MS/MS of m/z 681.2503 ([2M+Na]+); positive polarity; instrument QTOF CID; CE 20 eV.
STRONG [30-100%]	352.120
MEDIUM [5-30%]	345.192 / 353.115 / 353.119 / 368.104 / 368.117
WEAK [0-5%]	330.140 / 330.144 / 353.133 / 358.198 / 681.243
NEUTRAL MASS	329.1310
FORMULA	C16H19N5OS
